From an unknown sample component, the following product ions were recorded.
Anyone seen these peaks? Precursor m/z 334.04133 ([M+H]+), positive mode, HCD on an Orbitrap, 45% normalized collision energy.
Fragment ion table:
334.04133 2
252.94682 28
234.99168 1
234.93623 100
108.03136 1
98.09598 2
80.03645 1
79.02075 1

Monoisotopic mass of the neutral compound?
333.0338
What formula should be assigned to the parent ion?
C11H17IN3O+
Major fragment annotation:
234.93623 C5H4IN2O+
The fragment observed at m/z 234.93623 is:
C5H4IN2O+
How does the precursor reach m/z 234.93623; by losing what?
C6H13N
What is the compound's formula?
C11H16IN3O
rdbe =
5
Substructures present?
amide; pyrazole
Assigned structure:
Cn1cc(I)c(C(=O)N2CCCCCC2)n1
